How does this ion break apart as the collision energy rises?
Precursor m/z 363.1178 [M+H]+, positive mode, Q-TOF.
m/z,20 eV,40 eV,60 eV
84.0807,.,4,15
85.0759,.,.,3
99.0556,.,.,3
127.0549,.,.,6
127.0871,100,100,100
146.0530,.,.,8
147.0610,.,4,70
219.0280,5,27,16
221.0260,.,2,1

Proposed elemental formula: C18H19FN2O3S. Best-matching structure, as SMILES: Cc1cc(C(=O)NCCCN2CCOC2=O)sc1-c1ccc(F)cc1.
